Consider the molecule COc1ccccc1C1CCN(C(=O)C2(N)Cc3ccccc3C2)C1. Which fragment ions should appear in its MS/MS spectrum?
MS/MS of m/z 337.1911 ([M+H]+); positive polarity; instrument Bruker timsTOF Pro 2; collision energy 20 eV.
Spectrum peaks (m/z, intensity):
mz,intensity,formula
132.081,62,C9H10N+
161.096,6,C11H13O+
178.123,100,C11H16NO+
204.102,13,C12H14NO2+
337.191,34,C21H25N2O2+
Collision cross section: 178.2
